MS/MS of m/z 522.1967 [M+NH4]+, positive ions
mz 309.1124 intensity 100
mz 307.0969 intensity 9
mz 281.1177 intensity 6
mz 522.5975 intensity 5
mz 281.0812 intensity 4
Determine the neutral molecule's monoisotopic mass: 504.1632
Anyone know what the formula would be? C25H28O11
Assign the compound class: Phenylpropanoids and polyketides / 2-arylbenzofuran flavonoids
What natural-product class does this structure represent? Shikimates and Phenylpropanoids; Lignans; Neolignans
Which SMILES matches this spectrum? c12cc(-c3cc4cc(C(O)CCOC5OC(CO)C(O)C(O)C5O)cc(OC)c4o3)ccc1OCO2
Occurrence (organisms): Styrax obassis
MS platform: Orbitrap ID-X
Which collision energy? NCE 20%
